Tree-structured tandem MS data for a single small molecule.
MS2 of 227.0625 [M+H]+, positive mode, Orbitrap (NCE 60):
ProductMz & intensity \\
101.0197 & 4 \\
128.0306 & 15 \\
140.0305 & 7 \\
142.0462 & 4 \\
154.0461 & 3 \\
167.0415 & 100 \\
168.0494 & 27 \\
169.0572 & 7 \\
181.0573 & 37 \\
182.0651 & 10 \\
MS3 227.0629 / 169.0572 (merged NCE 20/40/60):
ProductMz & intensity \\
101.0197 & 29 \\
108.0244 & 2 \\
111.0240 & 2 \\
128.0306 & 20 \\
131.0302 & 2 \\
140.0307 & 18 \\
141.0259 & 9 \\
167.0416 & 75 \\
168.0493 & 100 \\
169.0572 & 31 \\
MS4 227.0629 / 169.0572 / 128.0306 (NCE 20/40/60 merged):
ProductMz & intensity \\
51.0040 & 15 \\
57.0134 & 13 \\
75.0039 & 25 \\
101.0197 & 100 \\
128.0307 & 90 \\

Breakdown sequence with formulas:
C10H9F2N2O2+, minus C2H2O2 gives C8H7F2N2+, minus C2H3N gives C6H4F2N+
Question: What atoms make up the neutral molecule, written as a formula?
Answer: C10H8F2N2O2
Question: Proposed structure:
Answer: Cc1nc2cc(F)c(F)cc2n1CC(=O)O
